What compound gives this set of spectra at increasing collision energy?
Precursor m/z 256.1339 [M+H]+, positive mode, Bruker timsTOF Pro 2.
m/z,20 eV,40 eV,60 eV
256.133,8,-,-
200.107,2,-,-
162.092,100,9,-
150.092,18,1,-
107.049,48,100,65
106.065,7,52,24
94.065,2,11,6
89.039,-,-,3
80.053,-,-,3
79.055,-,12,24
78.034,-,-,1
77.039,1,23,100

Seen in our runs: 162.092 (C10H12NO+) tops the low-energy scan, 77.039 (C6H5+) tops the high-energy scan.
Question: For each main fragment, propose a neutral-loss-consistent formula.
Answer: 162.092 C10H12NO+; 150.092 C9H12NO+; 107.049 C7H7O+; 106.065 C7H8N+; 94.065 C6H8N+; 79.055 C6H7+; 77.039 C6H5+
Question: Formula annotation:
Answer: C16H17NO2
Question: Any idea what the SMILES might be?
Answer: CCC(=O)Nc1cccc(COc2ccccc2)c1
Question: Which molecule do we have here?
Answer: N-[3-(phenoxymethyl)phenyl]propanamide
